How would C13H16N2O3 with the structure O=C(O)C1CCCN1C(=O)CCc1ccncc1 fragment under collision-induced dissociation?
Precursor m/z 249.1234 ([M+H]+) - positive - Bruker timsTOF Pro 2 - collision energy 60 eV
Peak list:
w [below 5%]: 70.065	92.049	104.049. m [5-30%]: 77.039	78.034	79.054	80.050	93.058. s [above 30% of base peak]: 106.065.
CCS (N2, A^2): 155.5
